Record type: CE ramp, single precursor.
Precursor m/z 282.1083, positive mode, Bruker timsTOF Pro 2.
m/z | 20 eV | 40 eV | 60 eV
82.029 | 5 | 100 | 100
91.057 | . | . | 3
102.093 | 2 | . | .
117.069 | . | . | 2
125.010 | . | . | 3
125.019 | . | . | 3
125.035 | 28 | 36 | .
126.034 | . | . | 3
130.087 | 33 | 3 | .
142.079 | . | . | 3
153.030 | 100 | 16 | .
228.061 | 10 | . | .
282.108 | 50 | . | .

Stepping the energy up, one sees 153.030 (C6H5N2O3+) lose its lead to 82.029 (C4H4NO+).
{"adduct": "[M+H]+", "fragments": "228.061 C8H10N3O5+; 153.030 C6H5N2O3+; 130.087 C6H12NO2+; 125.035 C5H5N2O2+; 82.029 C4H4NO+", "formula": "C12H15N3O5", "smiles": "O=C(O)CN(CC1CC1)C(=O)Cn1ccc(=O)[nH]c1=O"}
